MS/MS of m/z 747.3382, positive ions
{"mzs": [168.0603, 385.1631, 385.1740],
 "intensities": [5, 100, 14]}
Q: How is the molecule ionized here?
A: [2M+Na]+
Q: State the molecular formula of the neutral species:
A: C21H22N4O2
Q: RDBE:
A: 13
Q: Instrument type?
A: Bruker timsTOF Pro 2
Q: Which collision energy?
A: 60 eV
Q: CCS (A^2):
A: 278.9
